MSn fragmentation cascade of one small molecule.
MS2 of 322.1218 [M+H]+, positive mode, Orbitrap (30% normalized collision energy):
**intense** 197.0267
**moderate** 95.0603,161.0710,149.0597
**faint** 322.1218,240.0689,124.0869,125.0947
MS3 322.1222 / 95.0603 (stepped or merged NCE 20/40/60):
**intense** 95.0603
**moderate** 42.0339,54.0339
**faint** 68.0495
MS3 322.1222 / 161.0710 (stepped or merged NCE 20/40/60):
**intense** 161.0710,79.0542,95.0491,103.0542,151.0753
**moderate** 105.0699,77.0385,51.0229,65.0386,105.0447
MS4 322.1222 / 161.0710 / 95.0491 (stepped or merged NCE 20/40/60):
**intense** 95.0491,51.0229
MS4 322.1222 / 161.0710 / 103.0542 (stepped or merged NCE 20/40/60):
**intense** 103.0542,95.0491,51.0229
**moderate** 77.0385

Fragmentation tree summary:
C15H20N3O3S+, minus C10H13NO3S gives C5H7N2+
{"formula": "C15H19N3O3S", "smiles": "CC1Cc2cc(S(=O)(=O)N(C)Cc3cnn(C)c3)ccc2O1"}
